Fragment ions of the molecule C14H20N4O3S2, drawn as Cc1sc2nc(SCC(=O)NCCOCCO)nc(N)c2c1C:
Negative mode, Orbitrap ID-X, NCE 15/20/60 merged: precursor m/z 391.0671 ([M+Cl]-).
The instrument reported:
67.0295 (8), 72.9746 (9), 124.0218 (10), 151.0329 (8), 176.0281 (15, C8H6N3S-), 219.0703 (42), 281.1055 (9), 355.0886 (100, C14H19N4O3S2-)
